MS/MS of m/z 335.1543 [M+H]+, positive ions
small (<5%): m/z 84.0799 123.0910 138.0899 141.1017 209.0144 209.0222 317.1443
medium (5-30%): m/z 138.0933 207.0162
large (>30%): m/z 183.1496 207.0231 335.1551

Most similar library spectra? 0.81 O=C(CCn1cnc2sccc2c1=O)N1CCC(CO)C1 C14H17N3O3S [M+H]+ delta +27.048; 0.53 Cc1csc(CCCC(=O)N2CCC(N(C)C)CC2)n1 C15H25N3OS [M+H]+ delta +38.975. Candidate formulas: C11H25F3N4S2 (-0.7 ppm), C16H22N4O2S (+2.0 ppm), C13H26ClF3N2S (+3.9 ppm), C11H23ClN8S (+4.6 ppm), C18H20F2N2O2 (-6.8 ppm); 53 CHNOPSFCl formulas within 10 ppm. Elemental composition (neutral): C16H22N4O2S. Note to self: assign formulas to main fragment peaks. 207.0231 C9H7N2O2S+, 183.1496 C10H19N2O+. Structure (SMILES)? C1C(C)C(N(C)C)CN1C(=O)CCn1cnc2sccc2c1=O. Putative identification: 3-{3-[3-(dimethylamino)-4-methylpyrrolidin-1-yl]-3-oxopropyl}-3H,4H-thieno[2,3-d]pyrimidin-4-one. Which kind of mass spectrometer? Bruker timsTOF Pro 2. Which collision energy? 20 eV. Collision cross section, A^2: 171.4.
